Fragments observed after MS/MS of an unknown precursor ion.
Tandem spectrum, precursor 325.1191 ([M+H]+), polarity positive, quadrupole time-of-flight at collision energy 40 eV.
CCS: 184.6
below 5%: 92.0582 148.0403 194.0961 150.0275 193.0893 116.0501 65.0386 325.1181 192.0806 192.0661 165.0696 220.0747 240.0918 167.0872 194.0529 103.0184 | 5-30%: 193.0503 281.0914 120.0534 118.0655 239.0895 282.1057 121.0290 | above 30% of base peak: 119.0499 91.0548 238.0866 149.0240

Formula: C18H16N2O4
Name: 2-hydroxyethyl 4-[5-(2-methylphenyl)-1,3,4-oxadiazol-2-yl]benzoate
Smiles: Cc1ccccc1-c1nnc(-c2ccc(C(=O)OCCO)cc2)o1
